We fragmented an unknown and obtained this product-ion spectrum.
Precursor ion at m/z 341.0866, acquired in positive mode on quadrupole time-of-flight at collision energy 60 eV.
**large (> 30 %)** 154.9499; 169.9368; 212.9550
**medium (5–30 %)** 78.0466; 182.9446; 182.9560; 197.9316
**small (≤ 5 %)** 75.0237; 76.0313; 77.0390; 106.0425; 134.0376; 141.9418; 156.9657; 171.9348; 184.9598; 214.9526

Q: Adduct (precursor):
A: [M+H]+
Q: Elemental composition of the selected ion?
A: C15H22BrN2O2+
Q: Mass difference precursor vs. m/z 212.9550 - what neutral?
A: C7H16N2
Q: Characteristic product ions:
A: 77.0390 = phenyl
Q: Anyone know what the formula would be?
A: C15H21BrN2O2
Q: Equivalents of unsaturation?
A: 6
Q: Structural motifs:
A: amide, methoxy, secondary amine, benzene ring, piperidine, aryl bromide
Q: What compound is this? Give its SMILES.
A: CNCC1CCCN(C(=O)c2ccc(Br)cc2OC)C1
